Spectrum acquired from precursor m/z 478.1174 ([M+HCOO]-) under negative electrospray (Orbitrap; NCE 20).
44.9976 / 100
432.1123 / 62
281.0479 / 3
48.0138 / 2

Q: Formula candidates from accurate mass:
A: C24H20ClN3O3 (-0.3 ppm), C14H29ClN3O6PS (-2.6 ppm), C21H21ClFN3O4 (-2.9 ppm); 112 CHNOPSFCl formulas within 5 ppm
Q: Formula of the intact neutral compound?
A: C24H20ClN3O3
Q: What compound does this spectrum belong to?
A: N-[(2H-1,3-BENZODIOXOL-5-YL)METHYL]-3-[2-(4-CHLOROPHENYL)IMIDAZO[1,2-A]PYRIDIN-3-YL]PROPANAMIDE
Q: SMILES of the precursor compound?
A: O=C(CCc1c(-c2ccc(Cl)cc2)nc2ccccn12)NCc1ccc2c(c1)OCO2
